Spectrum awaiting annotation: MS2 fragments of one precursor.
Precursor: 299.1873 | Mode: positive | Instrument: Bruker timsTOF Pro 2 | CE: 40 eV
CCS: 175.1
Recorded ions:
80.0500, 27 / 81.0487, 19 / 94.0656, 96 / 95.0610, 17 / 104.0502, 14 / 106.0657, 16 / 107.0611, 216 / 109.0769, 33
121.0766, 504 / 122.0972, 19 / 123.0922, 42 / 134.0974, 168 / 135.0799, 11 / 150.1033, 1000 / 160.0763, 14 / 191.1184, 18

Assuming [M+H]+, subtracting the adduct gives 299.1873 - 1.0073 = 298.1800 Da for the neutral.
Considering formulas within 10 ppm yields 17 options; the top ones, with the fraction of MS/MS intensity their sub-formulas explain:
C14H23FN4O2 -1.6 ppm, 99%
C17H22N4O +2.2 ppm, 99%
C10H19FN10 +7.4 ppm, 99%
Fragment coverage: C17H22N4O equals C10H19FN10. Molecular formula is C17H22N4O (+2.2 ppm, RDBE 9).
Sub-formulas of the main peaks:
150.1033 C8H12N3+, loss of C9H11NO
134.0974 C9H12N+, loss of C8H11N3O
123.0922 C7H11N2+, loss of C10H12N2O
121.0766 C7H9N2+, loss of C10H14N2O
109.0769 C6H9N2+, loss of C11H14N2O
107.0611 C6H7N2+, loss of C11H16N2O
94.0656 C6H8N+, loss of C11H15N3O
Assigned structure c1cccc(N(CC)C(=O)CN2Cc3c[nH]nc3C(C)C2)c1; molecular formula C17H22N4O.
